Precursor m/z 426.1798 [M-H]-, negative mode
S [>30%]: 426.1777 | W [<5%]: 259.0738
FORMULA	C22H21N9O
PRECURSOR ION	C22H20N9O-
GROUPS	amide, aniline nitrogen, benzene ring, piperazine, imidazole, pyrimidine
SMILES	O=C(c1cn(-c2cc(Nc3ccccc3)ncn2)cn1)N1CCN(c2ncccn2)CC1
NAME	N-PHENYL-6-{4-[4-(PYRIMIDIN-2-YL)PIPERAZINE-1-CARBONYL]-1H-IMIDAZOL-1-YL}PYRIMIDIN-4-AMINE
INSTRUMENT	Orbitrap ID-X
COLLISION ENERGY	NCE 20%
